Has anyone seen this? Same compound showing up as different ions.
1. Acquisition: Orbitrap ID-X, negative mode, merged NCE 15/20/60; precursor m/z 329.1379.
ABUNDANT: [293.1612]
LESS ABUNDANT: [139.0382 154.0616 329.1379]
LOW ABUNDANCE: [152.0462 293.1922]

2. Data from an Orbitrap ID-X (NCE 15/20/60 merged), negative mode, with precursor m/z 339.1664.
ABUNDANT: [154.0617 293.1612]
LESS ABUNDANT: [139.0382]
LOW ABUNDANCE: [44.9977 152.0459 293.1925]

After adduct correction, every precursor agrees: 294.1685 from 329.1379 as [M+Cl]-, 294.1682 from 339.1664 as [M+HCOO]-.
FORMULA: C14H22N4O3
FRAGMENTS: from the [M+HCOO]- precursor, 293.1612 C14H21N4O3-, 154.0617 C6H8N3O2-, 139.0382 C5H5N3O2-
SMILES: C(NC(=O)Nc1cc(C(=O)OC)nn1C)C1(C(C)C)CC1
